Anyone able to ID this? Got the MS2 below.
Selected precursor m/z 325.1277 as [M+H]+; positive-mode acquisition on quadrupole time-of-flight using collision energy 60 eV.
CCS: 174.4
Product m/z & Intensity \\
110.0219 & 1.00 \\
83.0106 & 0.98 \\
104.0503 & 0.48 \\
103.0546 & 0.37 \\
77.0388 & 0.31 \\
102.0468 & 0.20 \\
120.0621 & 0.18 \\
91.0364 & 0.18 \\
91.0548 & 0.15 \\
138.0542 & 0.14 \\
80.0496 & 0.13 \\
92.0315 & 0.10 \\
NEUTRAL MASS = 324.1198
PRECURSOR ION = C15H16F3N4O+
FRAGMENTS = 138.0542 C5H7F3N+; 120.0621 C5H8F2N+; 110.0219 C3H3F3N+; 92.0315 C3H4F2N+; 83.0106 C2H2F3+; 80.0496 C5H6N+; 77.0388 C6H5+
DIAGNOSTIC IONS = 77.0388 = phenyl
FORMULA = C15H15F3N4O
RDBE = 9
GROUPS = amide; benzene ring; trifluoromethyl
SMILES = O=C(Cn1cc(-c2ccccc2)nn1)N(CC(F)(F)F)C1CC1
